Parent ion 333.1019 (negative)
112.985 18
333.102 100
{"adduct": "[M-H]-", "candidate_formulas": "C10H25Cl2N4O2P (-0.1 ppm), C15H18N4O3S (-2.3 ppm), C15H21ClF2N2S (+2.9 ppm), C11H20F2O9 (+4.9 ppm); 38 CHNOPSFCl formulas within 5 ppm", "formula": "C15H18N4O3S", "instrument": "Orbitrap ID-X", "collision_energy": "20% (normalized)"}
